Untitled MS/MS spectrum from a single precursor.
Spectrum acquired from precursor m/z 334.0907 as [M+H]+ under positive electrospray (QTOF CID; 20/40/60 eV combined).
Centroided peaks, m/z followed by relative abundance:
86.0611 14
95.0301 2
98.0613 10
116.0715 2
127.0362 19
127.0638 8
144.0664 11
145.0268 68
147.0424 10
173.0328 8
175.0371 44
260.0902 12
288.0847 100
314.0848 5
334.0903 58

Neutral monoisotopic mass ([M+H]+): 334.0907 - 1.0073 = 333.0834 Da
At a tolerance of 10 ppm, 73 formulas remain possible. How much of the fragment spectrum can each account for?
C14H14F3NO5 +3.1 ppm, 100%
C12H16F5NO2S +3.7 ppm, 96%
C12H11N7O5 +3.8 ppm, 98%
Flag: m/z 314.0848 has no C12H11N7O5-derived formula; C14H14F3NO5 gives C14H14F2NO5+.
Since C14H14F3NO5 explains more fragment intensity than any rival, it was chosen (+3.1 ppm, RDBE 7).
Assigned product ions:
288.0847 C13H13F3NO3+, loss of formic acid (or H2O + CO) (CH2O2)
260.0902 C12H13F3NO2+, loss of C2H2O3
175.0371 C8H6F3O+, loss of C6H9NO4
145.0268 C7H4F3+, loss of C7H11NO5
144.0664 C6H10NO3+, loss of C8H5F3O2
98.0613 C5H8NO+, loss of C9H7F3O4
86.0611 C4H8NO+, loss of C10H7F3O4
With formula C14H14F3NO5, the structure that explains the spectrum is O=C(O)C1CN(C(=O)COc2ccc(C(F)(F)F)cc2)CCO1.
